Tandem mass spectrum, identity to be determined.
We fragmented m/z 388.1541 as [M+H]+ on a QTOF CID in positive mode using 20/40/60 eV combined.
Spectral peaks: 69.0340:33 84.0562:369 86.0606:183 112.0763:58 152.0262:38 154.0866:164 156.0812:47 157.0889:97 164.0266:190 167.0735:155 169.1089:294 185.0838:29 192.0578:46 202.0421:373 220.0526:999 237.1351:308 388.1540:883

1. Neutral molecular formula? C19H22ClN5O2
2. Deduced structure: Cn1ncnc1C1COCCN1C(=O)CCCn1ccc2cc(Cl)ccc21
3. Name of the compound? 4-(5-chloro-1H-indol-1-yl)-1-[3-(1-methyl-1H-1,2,4-triazol-5-yl)morpholin-4-yl]butan-1-one
